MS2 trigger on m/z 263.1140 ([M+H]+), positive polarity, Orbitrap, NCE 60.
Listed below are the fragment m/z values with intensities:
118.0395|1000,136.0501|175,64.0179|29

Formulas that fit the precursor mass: C12H14N4O3 (+0.5 ppm), C9H18ClF3N2O (+2.9 ppm), C7H15ClN8O (+3.8 ppm); 8 CHNOPSFCl formulas within 5 ppm. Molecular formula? C12H14N4O3. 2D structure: CN(CCCC(=O)O)C(=O)c1ncnc2[nH]ccc12. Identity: 4-[methyl(7H-pyrrolo[2,3-d]pyrimidine-4-carbonyl)amino]butanoic acid.
